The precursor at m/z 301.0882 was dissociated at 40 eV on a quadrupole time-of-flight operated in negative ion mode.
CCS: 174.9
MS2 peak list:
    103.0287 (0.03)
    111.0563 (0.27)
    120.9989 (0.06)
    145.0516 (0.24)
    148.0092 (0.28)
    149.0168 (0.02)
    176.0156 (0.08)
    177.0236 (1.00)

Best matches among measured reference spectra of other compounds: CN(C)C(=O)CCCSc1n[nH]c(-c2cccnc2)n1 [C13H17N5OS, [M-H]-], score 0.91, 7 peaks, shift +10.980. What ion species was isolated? [M-H]-. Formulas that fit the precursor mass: C10H23O6PS (+0.6 ppm), C14H20Cl2N2O (+0.7 ppm), C13H14N6OS (+1.6 ppm), C9H22N2O5S2 (-5.1 ppm), C7H16F2N6O3S (-5.9 ppm); 55 CHNOPSFCl formulas within 10 ppm. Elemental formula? C13H14N6OS. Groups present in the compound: thioether; pyridine. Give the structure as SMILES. CC(C)c1nc(CSc2n[nH]c(-c3cccnc3)n2)no1.
